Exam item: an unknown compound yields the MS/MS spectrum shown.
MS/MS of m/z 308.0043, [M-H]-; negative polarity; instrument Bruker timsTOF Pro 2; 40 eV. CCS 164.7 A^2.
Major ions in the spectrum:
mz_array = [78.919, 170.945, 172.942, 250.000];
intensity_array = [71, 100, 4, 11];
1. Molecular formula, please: C12H12BrN3O2
2. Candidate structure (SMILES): Cc1cc(NC(=O)COc2ccc(Br)cc2)[nH]n1
3. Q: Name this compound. 2-(4-bromophenoxy)-N-(3-methyl-1H-pyrazol-5-yl)acetamide
